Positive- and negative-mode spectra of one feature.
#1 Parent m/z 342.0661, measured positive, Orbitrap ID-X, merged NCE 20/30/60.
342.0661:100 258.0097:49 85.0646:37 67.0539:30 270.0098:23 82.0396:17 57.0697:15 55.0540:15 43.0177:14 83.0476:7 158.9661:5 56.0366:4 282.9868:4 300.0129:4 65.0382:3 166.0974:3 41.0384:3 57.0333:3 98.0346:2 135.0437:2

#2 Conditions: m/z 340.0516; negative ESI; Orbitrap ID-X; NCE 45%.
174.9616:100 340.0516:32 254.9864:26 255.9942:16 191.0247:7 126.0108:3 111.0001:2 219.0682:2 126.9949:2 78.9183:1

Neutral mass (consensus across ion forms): 341.0588 from 342.0661 as [M+H]+, 341.0589 from 340.0516 as [M-H]-
What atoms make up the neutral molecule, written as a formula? C14H16ClN3O3S
MS2 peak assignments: from the [M-H]- precursor, 255.9942 C9H7ClN3O2S-
Output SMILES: C1CC(n2cc(NS(=O)(=O)c3cccc(Cl)c3)cn2)CCO1
